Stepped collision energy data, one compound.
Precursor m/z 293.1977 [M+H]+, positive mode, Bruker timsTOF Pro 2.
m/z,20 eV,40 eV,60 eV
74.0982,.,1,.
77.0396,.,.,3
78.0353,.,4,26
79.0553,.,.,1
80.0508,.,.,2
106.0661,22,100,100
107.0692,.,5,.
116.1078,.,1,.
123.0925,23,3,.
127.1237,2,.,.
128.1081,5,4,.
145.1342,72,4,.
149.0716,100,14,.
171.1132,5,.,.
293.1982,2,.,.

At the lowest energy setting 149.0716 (C8H9N2O+) is the base peak; at the highest, 106.0661 (C7H8N+) is.
Question: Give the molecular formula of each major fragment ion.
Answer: 149.0716 C8H9N2O+; 145.1342 C7H17N2O+; 123.0925 C7H11N2+; 106.0661 C7H8N+; 78.0353 C5H4N+
Question: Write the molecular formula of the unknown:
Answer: C15H24N4O2
Question: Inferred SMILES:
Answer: C(C)C(C)NC(=O)CCNC(=O)NC(C)c1ccccn1
